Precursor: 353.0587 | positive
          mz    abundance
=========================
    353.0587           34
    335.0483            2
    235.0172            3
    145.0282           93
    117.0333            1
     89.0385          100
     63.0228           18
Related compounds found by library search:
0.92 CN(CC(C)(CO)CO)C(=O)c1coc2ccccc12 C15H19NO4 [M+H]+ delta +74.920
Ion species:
[M+H]+
Formula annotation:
C18H12N2O4S
Interpreted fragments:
235.0172 C10H7N2O3S+; 145.0282 C9H5O2+; 89.0385 C7H5+
Functional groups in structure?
ester, amide, methoxy, benzene ring, furan, thiazole
Resolved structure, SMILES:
COC(=O)c1ccc2nc(NC(=O)c3cc4ccccc4o3)sc2c1
Instrument:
Orbitrap ID-X, MSn scans merged into one pseudo-MS2
Which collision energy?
stepped or merged NCE 20/30/40/60
